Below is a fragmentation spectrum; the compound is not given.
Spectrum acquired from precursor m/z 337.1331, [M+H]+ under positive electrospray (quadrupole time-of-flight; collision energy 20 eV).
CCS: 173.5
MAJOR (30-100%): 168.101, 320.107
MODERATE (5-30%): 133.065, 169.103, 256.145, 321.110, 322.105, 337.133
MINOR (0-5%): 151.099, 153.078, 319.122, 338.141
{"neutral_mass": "336.1256", "precursor_ion": "C15H21N4O3S+", "fragments": "320.107 C15H18N3O3S+, 153.078 C6H9N4O+, 151.099 C7H11N4+", "neutral_losses": "H3N (ammonia) to 320.107", "formula": "C15H20N4O3S", "rdbe": "8", "groups": "amide, aniline nitrogen, sulfonamide, benzene ring, pyrazole", "smiles": "CCc1cccc(S(=O)(=O)Nc2c(C(C)C)n[nH]c2C(N)=O)c1"}
